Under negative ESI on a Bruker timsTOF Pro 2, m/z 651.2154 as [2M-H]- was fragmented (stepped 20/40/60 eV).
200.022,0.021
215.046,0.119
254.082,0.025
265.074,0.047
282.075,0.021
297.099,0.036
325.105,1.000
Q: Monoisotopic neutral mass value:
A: 326.1127
Q: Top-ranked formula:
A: C15H14N6O3
Q: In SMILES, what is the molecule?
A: COC(=O)c1cn(-c2cccc(NC(=O)c3ccnn3C)c2)nn1
